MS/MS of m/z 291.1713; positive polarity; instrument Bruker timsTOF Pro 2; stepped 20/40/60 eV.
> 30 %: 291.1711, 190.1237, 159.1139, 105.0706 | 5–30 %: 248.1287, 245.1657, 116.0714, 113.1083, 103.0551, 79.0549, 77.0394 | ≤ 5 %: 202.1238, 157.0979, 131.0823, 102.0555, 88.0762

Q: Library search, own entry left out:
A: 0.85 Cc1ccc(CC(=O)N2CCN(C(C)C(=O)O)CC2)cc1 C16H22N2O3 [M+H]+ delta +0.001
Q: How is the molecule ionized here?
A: [M+H]+
Q: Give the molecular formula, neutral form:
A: C16H22N2O3
Q: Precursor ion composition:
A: C16H23N2O3+
Q: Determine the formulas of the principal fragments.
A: 190.1237 C12H16NO+, 159.1139 C7H15N2O2+, 113.1083 C6H13N2+, 105.0706 C8H9+, 103.0551 C8H7+
Q: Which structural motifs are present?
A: carboxylic acid; amide; tertiary amine; benzene ring
Q: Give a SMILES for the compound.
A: CC(C(=O)N1CCCN(CC(=O)O)CC1)c1ccccc1
